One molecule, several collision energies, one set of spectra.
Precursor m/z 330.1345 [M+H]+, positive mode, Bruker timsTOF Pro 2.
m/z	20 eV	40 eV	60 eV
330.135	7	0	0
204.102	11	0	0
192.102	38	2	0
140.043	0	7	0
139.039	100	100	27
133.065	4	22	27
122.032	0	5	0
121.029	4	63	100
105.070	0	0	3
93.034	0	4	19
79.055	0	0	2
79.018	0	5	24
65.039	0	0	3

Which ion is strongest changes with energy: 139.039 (C7H7O3+) at the low end, 121.029 (C7H5O2+) at the high end.
{"fragments": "204.102 C12H14NO2+, 192.102 C11H14NO2+, 139.039 C7H7O3+, 133.065 C9H9O+, 121.029 C7H5O2+, 93.034 C6H5O+, 79.018 C5H3O+", "formula": "C18H19NO5", "smiles": "c1c(CN(C)C(=O)Cc2ccc3c(c2)CCO3)oc(C)c1C(=O)O"}
